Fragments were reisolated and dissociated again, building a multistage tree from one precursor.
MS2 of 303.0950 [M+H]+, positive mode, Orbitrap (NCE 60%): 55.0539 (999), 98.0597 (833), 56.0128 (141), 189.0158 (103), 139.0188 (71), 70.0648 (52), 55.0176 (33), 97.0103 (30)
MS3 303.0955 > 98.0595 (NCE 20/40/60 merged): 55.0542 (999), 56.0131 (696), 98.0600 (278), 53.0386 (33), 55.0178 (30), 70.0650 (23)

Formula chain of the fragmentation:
C13H14F3N2O3+ -(C8H6F3NO2)-> C5H8NO+
Question: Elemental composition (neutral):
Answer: C13H13F3N2O3
Question: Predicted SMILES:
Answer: O=C(NC1(C(F)(F)F)Oc2ccccc2O1)N1CCCC1
